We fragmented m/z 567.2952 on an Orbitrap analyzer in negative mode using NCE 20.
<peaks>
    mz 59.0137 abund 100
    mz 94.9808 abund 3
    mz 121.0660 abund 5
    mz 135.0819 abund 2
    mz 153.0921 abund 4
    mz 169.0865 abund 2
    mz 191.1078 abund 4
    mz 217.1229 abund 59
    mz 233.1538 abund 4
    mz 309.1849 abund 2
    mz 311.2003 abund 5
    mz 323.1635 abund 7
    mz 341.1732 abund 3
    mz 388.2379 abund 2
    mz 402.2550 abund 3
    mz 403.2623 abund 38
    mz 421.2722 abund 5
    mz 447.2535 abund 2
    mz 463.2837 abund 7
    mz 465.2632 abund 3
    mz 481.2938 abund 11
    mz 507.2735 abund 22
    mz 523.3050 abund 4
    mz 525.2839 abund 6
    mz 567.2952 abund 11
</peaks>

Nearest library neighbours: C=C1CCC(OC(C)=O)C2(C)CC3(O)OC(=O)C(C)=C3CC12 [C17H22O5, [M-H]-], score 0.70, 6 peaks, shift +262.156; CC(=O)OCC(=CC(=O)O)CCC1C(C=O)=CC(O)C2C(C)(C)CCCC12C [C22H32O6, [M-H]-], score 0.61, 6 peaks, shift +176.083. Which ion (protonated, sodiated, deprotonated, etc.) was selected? [M-H]-. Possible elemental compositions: C33H44O8 (-2.0 ppm), C30H45FO9 (-4.0 ppm), C23H41N10O5P (+4.5 ppm), C20H46ClFN6O9 (+4.6 ppm); 162 CHNOPSFCl formulas within 5 ppm. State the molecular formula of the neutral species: C33H44O8. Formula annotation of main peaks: 507.2735 C31H39O6-, 481.2938 C30H41O5-, 403.2623 C28H35O2-, 217.1229 C14H17O2-, 59.0137 C2H3O2-. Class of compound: Steroids and steroid derivatives / Steroid esters. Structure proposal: CC(=O)OC1CC2(C)C(CCC3C4(C)C=CC(=O)C(C)C4C(OC(C)=O)C(=O)C32C)C1=C(CCC=C(C)C)C(=O)O. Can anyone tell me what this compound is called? helvolic acid. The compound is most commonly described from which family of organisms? Trichocomaceae.
